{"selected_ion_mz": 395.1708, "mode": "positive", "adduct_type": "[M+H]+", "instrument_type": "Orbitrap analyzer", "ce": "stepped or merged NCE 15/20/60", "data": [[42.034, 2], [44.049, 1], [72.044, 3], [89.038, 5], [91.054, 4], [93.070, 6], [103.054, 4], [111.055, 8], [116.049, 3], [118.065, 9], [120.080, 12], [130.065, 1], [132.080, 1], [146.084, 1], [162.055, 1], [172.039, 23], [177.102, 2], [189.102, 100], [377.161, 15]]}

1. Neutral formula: C21H22N4O4
2. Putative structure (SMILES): Cn1cc2c(n1)C(O)CC1(CCN(C(=O)c3ccc(-c4cnco4)cc3)CC1)O2
3. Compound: 2'-methyl-1-[4-(1,3-oxazol-5-yl)benzoyl]-6',7'-dihydro-2'H-spiro[piperidine-4,5'-pyrano[3,2-c]pyrazol]-7'-ol
